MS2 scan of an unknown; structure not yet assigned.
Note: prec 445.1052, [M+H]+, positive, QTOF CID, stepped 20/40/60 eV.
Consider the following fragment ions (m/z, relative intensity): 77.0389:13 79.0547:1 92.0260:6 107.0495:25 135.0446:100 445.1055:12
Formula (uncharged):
C19H19F3N2O5S
What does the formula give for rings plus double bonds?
10
Which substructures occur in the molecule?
amide, methoxy, sulfonamide, benzene ring, piperazine, trifluoromethyl
Output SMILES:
C1CN(C(=O)c2cccc(OC)c2)CCN1S(=O)(=O)c1ccc(OC(F)(F)F)cc1
